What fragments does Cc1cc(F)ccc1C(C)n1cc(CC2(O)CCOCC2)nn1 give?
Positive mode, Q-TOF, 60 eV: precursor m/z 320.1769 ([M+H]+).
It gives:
115.055:999[C9H7+] 91.055:615 117.070:353[C9H9+] 137.077:343[C9H10F+] 109.045:190[C7H6F+] 135.061:146[C9H8F+] 93.058:115 122.053:98[C8H7F+] 77.039:75 80.051:55 136.087:50[C7H10N3+] 79.055:31 101.039:28 81.071:26[C6H9+] 102.048:23 121.046:22[C8H6F+]
CCS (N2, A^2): 177.7
